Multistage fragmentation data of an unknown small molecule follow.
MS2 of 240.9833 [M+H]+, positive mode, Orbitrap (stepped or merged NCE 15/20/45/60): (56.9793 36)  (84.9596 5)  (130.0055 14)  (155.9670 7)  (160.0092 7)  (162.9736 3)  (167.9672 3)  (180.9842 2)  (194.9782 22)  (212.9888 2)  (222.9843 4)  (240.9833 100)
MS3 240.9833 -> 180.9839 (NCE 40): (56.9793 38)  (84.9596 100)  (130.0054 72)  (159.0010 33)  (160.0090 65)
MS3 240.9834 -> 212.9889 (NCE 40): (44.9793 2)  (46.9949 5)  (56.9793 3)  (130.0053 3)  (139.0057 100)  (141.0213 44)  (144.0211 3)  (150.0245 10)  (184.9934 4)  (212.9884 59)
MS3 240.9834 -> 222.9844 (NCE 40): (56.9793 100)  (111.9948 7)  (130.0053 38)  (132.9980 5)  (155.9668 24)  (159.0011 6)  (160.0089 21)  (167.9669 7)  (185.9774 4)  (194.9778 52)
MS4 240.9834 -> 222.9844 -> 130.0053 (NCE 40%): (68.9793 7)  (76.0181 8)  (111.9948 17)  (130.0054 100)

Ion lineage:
C9H6ClN2O2S+ -(C5)-> C4H6ClN2O2S+
C9H6ClN2O2S+ -(CO)-> C8H6ClN2OS+
- So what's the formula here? C9H5ClN2O2S
- Give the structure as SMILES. c1(Cl)cccnc1-c1nc(C(=O)O)cs1
